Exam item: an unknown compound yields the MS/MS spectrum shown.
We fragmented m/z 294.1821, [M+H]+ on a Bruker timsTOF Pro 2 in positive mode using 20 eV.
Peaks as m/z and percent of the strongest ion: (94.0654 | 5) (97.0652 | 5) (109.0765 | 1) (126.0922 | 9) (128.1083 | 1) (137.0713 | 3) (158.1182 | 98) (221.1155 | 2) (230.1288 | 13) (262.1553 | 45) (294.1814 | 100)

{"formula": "C15H23N3O3", "smiles": "COCC1CC(OC)CN1CC(=O)NCc1cccnc1"}
